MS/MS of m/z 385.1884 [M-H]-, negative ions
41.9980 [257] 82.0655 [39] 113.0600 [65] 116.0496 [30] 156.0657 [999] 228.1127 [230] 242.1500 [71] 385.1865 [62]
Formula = C20H26N4O4
Diagnostic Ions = 41.9980 = cyanate
Smiles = CCC(C)C(NC(=O)N1CCN(C(=O)c2cc3ccccc3[nH]2)CC1)C(=O)O
Instrument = Orbitrap ID-X
Collision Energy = merged NCE 20/30/60
